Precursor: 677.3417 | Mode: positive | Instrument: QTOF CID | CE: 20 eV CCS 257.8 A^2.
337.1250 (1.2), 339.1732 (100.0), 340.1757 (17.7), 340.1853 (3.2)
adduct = [2M+H]+
formula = C17H26N2O3S
fragments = 339.1732 C17H27N2O3S+
rdbe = 6
